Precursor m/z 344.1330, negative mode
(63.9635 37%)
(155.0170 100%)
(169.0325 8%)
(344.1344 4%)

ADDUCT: [M-H]-
NEUTRAL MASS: 345.1399
FORMULA: C19H23NO3S
PRECURSOR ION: C19H22NO3S-
FRAGMENTS: 169.0325 C8H9O2S-, 155.0170 C7H7O2S-, 63.9635 O2S-
SMILES: CC(C)(C(=O)NCCS(=O)(=O)Cc1ccccc1)c1ccccc1
INSTRUMENT: Bruker timsTOF Pro 2
COLLISION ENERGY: 20/40/60 eV combined
CCS: 181.4
